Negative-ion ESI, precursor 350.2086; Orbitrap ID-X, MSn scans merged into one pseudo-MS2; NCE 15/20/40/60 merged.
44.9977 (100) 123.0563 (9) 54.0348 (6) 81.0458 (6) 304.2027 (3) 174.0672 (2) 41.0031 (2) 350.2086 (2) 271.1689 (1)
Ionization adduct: [M+HCOO]-. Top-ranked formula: C17H27N3O2. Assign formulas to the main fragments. 304.2027 C17H26N3O2-, 123.0563 C6H7N2O-, 81.0458 C4H5N2-, 54.0348 C3H4N-. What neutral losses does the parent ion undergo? CH2O2 (formic acid from the adduct) to 304.2027. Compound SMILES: Cn1nccc1C1(O)CN(C(=O)CCCC2CCCCC2)C1.
